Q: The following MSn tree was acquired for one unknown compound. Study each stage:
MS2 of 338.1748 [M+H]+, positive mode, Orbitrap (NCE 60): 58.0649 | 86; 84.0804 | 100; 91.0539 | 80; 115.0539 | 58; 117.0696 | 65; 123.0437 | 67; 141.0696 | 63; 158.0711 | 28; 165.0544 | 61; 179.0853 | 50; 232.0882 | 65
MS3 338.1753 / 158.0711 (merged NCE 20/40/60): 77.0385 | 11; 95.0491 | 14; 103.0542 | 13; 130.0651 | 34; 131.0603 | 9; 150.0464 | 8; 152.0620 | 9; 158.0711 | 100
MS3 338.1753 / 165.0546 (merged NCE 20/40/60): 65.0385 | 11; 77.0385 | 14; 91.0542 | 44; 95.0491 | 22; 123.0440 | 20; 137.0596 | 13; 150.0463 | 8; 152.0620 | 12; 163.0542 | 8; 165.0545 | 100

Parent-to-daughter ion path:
C21H24NO3+, minus C12H15N gives C9H9O3+
Q: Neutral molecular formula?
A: C21H23NO3
Q: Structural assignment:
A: CN(C)CCC=C1c2ccccc2COc2ccc(CC(=O)O)cc21
Q: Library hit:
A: Olopatadine
